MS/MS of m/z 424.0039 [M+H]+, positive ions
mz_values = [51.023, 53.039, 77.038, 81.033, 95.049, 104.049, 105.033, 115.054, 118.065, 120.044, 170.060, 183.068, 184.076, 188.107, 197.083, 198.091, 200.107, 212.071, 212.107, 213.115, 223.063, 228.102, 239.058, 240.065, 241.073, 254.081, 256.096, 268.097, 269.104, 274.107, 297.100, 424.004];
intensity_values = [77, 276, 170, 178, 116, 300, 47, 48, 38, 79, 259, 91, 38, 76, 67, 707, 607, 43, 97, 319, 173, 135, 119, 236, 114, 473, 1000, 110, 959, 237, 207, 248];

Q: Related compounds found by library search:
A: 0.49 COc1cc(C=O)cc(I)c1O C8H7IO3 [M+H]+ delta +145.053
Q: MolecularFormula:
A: C17H14INO4
Q: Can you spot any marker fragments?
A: 77.038 = phenyl
Q: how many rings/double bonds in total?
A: 11
Q: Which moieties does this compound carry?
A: benzene ring; pyridine
Q: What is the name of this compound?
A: 4-hydroxy-3-iodo-7-isopropyl-6-phenyl-2H-pyrano[3,2-c]pyridine-2,5(6H)-dione
Q: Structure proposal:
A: CC(C)c1cc2oc(=O)c(I)c(O)c2c(=O)n1-c1ccccc1
Q: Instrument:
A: Orbitrap ID-X, MSn scans merged into one pseudo-MS2
Q: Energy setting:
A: stepped or merged NCE 20/40/45/60
